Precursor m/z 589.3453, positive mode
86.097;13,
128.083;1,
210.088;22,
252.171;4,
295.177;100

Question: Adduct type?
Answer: [2M+H]+
Question: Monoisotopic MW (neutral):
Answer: 294.1692
Question: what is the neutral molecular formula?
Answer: C14H22N4O3
Question: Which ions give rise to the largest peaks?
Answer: 295.177 C14H23N4O3+, 252.171 C13H22N3O2+, 210.088 C9H12N3O3+, 86.097 C5H12N+
Question: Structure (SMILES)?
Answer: CC(C)CN1CC(C(=O)N(C)CCc2ncon2)CC1=O
Question: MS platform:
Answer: Bruker timsTOF Pro 2
Question: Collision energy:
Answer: stepped 20/40/60 eV
Question: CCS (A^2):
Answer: 236.8
